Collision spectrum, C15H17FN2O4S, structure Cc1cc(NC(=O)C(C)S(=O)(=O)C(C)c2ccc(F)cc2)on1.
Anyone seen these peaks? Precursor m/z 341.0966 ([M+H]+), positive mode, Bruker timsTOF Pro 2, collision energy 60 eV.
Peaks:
+ (≤ 5 %) at m/z 95.030 [C6H4F+], 97.045 [C6H6F+], 99.057 [C4H7N2O+], 102.048.
++ (5–30 %) at m/z 82.029 [C4H4NO+], 98.048 [C4H6N2O+], 121.046 [C8H6F+].
+++ (> 30 %) at m/z 77.039 [C6H5+], 84.044 [C4H6NO+], 103.055, 123.061 [C8H8F+].
